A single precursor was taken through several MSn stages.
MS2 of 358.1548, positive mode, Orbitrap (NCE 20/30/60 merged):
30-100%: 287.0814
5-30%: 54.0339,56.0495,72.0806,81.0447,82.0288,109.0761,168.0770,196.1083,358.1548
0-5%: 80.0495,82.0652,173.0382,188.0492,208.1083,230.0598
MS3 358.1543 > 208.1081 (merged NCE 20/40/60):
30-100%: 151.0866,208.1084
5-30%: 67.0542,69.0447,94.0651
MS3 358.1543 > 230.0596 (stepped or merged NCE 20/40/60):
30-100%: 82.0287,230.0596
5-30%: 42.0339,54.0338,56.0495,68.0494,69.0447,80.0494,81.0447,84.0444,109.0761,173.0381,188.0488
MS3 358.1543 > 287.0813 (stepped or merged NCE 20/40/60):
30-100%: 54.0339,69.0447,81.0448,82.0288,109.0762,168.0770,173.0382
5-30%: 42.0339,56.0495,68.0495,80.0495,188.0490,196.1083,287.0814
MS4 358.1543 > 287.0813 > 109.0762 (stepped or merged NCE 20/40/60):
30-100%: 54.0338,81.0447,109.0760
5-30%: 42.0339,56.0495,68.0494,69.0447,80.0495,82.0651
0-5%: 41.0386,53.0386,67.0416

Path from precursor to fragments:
C14H24N5O4S+ -(C4H10N2O2S)-> C10H14N3O2+
C14H24N5O4S+ -(C4H9N)-> C10H15N4O4S+
What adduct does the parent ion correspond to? [M+H]+
Which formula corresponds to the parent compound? C14H23N5O4S
Suggested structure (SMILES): Cn1c(N2CCC(NS(=O)(=O)N3CCCC3)C2)cc(=O)n(C)c1=O
